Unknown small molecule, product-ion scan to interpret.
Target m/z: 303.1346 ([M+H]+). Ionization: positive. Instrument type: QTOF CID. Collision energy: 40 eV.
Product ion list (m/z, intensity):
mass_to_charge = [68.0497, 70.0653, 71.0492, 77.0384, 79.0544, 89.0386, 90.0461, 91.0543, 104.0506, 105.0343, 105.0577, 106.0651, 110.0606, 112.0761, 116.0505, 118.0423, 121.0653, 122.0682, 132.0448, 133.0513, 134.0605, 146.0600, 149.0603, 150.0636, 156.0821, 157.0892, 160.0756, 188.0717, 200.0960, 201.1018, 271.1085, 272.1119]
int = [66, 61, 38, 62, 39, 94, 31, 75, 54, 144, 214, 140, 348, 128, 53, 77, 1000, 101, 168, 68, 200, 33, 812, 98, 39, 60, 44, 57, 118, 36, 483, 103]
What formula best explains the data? C16H18N2O4. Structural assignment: C(C(=O)NCc1ccc(C(=O)OC)cc1)c1c(C)noc1C. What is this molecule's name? methyl 4-{[2-(3,5-dimethyl-1,2-oxazol-4-yl)acetamido]methyl}benzoate.
